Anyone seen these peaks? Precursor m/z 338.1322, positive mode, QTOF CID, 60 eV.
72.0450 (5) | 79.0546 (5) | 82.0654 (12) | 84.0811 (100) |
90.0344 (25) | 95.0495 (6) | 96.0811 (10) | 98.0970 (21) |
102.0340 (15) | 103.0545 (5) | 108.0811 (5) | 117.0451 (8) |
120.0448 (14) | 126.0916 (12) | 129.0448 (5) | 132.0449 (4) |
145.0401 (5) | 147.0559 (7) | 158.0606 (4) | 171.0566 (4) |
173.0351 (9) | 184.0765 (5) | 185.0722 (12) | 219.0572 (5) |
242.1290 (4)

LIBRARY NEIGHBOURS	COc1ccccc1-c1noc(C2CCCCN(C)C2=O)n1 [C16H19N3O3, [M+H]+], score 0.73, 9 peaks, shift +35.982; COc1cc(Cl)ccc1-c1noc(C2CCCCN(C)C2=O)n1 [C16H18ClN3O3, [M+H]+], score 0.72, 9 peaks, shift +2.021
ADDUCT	[M+H]+
FORMULA	C16H17F2N3O3
FRAGMENTS	126.0916 C7H12NO+, 120.0448 C7H6NO+, 98.0970 C6H12N+, 90.0344 C6H4N+, 84.0811 C5H10N+
GROUPS	lactam, benzene ring
SMILES	CN1CCCCC(c2nc(-c3ccccc3OC(F)F)no2)C1=O
